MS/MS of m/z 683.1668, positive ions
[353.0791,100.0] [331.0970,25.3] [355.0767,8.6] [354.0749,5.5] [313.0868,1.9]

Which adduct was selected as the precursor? [2M+Na]+
Which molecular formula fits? C13H18N2O6S
Unsaturation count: 6
Instrument: Bruker timsTOF Pro 2
Which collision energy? stepped 20/40/60 eV
CCS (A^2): 226.7
